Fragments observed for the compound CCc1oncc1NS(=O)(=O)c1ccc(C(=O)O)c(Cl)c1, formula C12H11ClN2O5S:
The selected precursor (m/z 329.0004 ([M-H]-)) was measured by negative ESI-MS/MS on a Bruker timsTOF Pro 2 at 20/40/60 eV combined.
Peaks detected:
ProductMz | RelativeIntensity (%)
285.011 | 7
249.034 | 4
218.953 | 100
174.963 | 16
170.986 | 43
154.991 | 9
126.996 | 10
111.001 | 31
